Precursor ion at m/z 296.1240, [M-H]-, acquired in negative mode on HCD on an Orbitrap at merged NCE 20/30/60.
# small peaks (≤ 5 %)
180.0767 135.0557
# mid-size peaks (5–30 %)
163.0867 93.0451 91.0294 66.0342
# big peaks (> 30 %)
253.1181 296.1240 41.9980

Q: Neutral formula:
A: C13H19N3O5
Q: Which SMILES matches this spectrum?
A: O=C(Nc1ccn(C2CC(O)C(CO)O2)c(=O)n1)C(C)C
